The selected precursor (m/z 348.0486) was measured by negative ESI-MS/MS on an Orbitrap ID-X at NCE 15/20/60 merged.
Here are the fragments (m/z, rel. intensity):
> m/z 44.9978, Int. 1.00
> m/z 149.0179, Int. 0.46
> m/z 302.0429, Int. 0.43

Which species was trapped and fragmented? [M+HCOO]-
Which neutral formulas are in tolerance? C14H5N7O2 (-0.2 ppm), C14H13N3OS2 (+1.3 ppm), C12H14ClNO6 (-1.9 ppm), C11H6FN7O3 (-4.0 ppm); 30 CHNOPSFCl formulas within 5 ppm
Based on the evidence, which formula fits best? C14H13N3OS2
SMILES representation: O=C(NCCn1ccc(-c2ccsc2)n1)c1ccsc1
